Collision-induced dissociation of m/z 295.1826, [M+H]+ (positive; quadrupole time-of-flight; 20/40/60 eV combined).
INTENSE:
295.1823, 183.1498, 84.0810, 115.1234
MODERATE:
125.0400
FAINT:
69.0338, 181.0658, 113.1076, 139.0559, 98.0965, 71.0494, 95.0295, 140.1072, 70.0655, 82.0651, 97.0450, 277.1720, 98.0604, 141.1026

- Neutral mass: 294.1744
- Any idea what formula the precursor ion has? C16H24FN2O2+
- Annotate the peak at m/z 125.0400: C7H6FO+
- The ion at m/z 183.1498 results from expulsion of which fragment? C6H5FO
- What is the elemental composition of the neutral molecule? C16H23FN2O2
- Degrees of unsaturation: 6
- Contained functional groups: amide; secondary amine; benzene ring; pyrrolidine; aryl fluoride
- SMILES: CNCC1CCN(C(=O)CCCOc2ccccc2F)C1
